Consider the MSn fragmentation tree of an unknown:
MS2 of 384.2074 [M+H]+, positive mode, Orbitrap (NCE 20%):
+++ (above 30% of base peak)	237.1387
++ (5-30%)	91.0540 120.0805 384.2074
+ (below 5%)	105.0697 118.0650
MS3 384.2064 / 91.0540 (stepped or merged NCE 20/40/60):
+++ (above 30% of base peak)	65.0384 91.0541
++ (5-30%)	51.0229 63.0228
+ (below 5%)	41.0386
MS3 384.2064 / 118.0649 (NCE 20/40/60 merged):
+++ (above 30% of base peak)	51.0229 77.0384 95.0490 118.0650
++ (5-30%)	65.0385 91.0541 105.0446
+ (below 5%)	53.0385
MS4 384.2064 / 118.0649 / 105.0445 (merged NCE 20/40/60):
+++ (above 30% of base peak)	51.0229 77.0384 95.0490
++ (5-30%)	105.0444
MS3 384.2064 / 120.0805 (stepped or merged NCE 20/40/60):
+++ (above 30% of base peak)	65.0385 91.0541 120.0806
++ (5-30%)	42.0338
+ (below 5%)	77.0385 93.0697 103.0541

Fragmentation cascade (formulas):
C25H26N3O+, minus C18H19N3O gives C7H7+
C25H26N3O+, minus C17H18N2O gives C8H8N+
C25H26N3O+, minus C17H16N2O gives C8H10N+
1. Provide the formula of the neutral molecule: C25H25N3O
2. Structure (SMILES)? CC(=NN1C(=O)CN(Cc2ccccc2)C1c1ccc(C)cc1)c1ccccc1
